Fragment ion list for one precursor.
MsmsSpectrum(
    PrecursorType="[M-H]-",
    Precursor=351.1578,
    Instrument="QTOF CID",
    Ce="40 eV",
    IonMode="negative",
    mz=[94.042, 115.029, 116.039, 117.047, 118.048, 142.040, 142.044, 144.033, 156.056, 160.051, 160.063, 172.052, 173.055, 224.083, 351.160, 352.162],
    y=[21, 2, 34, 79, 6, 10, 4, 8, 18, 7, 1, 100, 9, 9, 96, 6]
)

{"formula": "C18H20N6O2", "groups": "amide; methoxy; aniline nitrogen; benzene ring; pyrrolidine; pyrazole; pyrimidine", "smiles": "COC1CC(CNC(=O)c2ccc3[nH]ncc3c2)N(c2ccncn2)C1"}
